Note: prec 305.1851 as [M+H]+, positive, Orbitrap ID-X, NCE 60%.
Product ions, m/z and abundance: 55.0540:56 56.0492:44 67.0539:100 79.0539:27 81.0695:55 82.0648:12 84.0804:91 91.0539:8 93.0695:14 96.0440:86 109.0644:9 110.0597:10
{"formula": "C17H24N2O3", "smiles": "CC(O)(CC(=O)N1CCC(Oc2ccccn2)CC1)C1CC1"}
